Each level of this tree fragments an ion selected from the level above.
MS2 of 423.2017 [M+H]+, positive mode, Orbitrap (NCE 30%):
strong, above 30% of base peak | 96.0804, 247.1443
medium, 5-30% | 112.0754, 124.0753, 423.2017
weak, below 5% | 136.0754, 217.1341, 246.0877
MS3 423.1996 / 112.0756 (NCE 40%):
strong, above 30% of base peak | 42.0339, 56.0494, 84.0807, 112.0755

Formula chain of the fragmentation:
C21H26F3N4O2+, minus C15H16F3N3O gives C6H10NO+
1. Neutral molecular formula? C21H25F3N4O2
2. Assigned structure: COc1ccccc1NC(=O)CN1CCCC(N(C)c2ncccc2C(F)(F)F)C1
